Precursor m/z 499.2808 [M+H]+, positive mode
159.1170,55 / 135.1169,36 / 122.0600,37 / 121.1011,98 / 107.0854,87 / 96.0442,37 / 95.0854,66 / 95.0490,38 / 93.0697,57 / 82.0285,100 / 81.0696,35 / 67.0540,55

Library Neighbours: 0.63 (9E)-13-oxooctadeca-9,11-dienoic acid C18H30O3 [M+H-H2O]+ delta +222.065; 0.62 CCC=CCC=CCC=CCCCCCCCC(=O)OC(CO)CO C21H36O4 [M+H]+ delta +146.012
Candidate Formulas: C28H44ClFO2S (+0.1 ppm), C28H38N2O6 (+1.1 ppm), C18H40Cl2N10O2 (+4.5 ppm); 82 CHNOPSFCl formulas within 5 ppm
Formula: C28H38N2O6
Fragments: 82.0285 C4H4NO+
Class: Macrolides and analogues
Name: FW-04-806
Smiles: C1(C)CC(C)C=C(C)C(=O)OC(Cc2cnco2)C(C)CC(C)C=C(C)C(=O)OC1Cc1cnco1
Reported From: Streptomyces conglobatus
Instrument: Orbitrap ID-X
Collision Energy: 60% (normalized)
